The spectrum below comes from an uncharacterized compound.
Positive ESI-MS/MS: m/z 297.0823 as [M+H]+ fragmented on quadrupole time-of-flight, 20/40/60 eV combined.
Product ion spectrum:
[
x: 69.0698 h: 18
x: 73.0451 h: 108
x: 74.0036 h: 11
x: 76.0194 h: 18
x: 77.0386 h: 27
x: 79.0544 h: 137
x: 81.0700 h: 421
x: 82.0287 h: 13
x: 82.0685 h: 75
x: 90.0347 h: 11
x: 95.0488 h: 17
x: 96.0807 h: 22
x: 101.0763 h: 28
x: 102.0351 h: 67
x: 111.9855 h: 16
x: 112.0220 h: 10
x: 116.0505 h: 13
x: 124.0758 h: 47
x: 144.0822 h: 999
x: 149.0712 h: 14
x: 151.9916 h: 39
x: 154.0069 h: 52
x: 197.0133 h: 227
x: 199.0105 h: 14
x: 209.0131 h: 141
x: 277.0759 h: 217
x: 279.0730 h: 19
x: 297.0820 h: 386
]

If [M+H]+ is correct, the neutral compound is 297.0823 - 1.0073 = 296.0750 Da.
Note: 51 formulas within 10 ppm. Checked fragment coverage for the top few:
C12H13FN4O2S +2.4 ppm, 97%
C11H15ClF2N2O3 +3.7 ppm, 96%
C10H15F2N2O4P +4.3 ppm, 97%
C9H11F3N4O4 +6.0 ppm, 97%
Tie-break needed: C12H13FN4O2S = C9H11F3N4O4 on fragment coverage. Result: C12H13FN4O2S (+2.4 ppm, RDBE 8).
So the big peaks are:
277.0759 C12H13N4O2S+, loss of hydrogen fluoride (FH)
209.0131 C7H5N4O2S+, loss of C5H9F
197.0133 C6H5N4O2S+, loss of C6H9F
144.0822 C7H11FNO+, loss of C5H3N3OS
81.0700 C6H9+, loss of C6H5FN4O2S
Matched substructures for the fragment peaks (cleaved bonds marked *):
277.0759 *C1(C)CCN(C(=O)c2nnc(-c3cscn3)o2)CC1
197.0133 *N(*)C(=O)c1nnc(-c2cscn2)o1
144.0822 *C(=O)N1CCC(C)(F)CC1
This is 4-fluoro-4-methyl-1-[5-(1,3-thiazol-4-yl)-1,3,4-oxadiazole-2-carbonyl]piperidine (C12H13FN4O2S): CC1(F)CCN(C(=O)c2nnc(-c3cscn3)o2)CC1
